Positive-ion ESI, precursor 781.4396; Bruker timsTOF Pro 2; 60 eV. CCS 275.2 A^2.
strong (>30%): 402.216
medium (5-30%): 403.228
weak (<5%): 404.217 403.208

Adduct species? [2M+Na]+
What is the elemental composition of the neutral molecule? C23H29N3O2
Which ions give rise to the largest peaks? 402.216 C23H29N3NaO2+
What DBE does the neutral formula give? 11
